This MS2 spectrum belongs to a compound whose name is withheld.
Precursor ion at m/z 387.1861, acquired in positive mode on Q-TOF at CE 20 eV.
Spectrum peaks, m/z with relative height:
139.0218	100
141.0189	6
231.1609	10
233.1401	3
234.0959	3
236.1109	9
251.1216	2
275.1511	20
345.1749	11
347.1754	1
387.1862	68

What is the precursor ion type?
[M+H]+
So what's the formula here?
C20H26N4O2S
What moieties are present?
amide; thiophene; pyrimidine
Record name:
N-[1-(3-ethylthiophene-2-carbonyl)azepan-4-yl]-N-[(pyrimidin-5-yl)methyl]acetamide
Structure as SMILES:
CCc1ccsc1C(=O)N1CCCC(N(Cc2cncnc2)C(C)=O)CC1
